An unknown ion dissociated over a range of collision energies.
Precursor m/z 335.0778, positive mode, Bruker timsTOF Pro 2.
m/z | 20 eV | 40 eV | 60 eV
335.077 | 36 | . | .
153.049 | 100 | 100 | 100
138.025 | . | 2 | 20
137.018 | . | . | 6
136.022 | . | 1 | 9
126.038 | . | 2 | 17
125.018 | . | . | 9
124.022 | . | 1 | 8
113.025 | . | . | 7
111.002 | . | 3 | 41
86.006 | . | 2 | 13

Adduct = [M+H]+
Fragments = 153.049 C7H9N2S+, 138.025 C6H6N2S+, 126.038 C6H8NS+, 111.002 C4H3N2S+
Formula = C15H12F2N4OS
Smiles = Fc1ccc(-c2noc(C3CCCN3c3nccs3)n2)cc1F
